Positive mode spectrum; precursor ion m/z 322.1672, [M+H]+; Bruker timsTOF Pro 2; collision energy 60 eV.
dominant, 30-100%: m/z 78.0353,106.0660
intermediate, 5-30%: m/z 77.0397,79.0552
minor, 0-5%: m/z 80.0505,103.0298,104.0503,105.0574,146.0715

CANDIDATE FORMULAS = C18H19N5O (+3.0 ppm), C14H24FNO6 (+3.6 ppm), C13H25FN3O3P (-5.7 ppm), C9H22F3N5O4 (-7.7 ppm); 25 CHNOPSFCl formulas within 10 ppm
FORMULA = C18H19N5O
FRAGMENTS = 106.0660 C7H8N+; 78.0353 C5H4N+; 77.0397 C6H5+
SMILES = CCc1cccnc1C(=O)N1CCN(c2cc(C#N)ccn2)CC1
NAME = 2-[4-(3-ethylpyridine-2-carbonyl)piperazin-1-yl]pyridine-4-carbonitrile
